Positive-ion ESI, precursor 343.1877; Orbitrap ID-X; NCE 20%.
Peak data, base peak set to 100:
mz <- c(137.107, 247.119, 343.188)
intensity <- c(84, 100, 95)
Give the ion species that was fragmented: [M+H]+
Top-ranked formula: C17H22N6O2
Precursor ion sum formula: C17H23N6O2+
Structure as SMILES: CCn1c(NCCCn2nc(C)cc2C)nc2cc(C(=O)O)cnc21
